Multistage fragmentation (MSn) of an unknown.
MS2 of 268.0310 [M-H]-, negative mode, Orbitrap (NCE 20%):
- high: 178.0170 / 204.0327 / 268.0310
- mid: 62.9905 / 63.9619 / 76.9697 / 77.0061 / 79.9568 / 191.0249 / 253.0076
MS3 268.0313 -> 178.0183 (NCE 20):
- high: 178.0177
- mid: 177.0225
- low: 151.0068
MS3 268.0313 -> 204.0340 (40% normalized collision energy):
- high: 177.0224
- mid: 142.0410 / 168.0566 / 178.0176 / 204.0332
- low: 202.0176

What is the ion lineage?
C11H11ClN3OS- -(C3H6OS)-> C8H5ClN3-
C11H11ClN3OS- -(CH4OS)-> C10H7ClN3-
Q: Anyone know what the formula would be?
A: C11H12ClN3OS
Q: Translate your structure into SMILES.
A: C[S+]([O-])CCNc1ccc2cc(Cl)cnc2n1
